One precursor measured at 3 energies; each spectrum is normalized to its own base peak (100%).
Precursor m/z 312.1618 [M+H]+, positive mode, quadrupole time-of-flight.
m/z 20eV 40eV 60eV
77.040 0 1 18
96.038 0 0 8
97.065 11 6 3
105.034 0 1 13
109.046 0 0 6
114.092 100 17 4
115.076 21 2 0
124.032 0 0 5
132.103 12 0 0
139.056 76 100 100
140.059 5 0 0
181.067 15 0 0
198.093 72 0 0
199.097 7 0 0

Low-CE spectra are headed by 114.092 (C6H12NO+); high-CE spectra are headed by 139.056 (C8H8FO+).
{"fragments": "198.093 C10H13FNO2+, 181.067 C10H10FO2+, 139.056 C8H8FO+, 132.103 C6H14NO2+, 115.076 C6H11O2+, 114.092 C6H12NO+, 97.065 C6H9O+", "formula": "C16H22FNO4", "smiles": "C(Cc1ccc(OC)c(F)c1)C(=O)NC(C)(C)CCC(=O)O"}
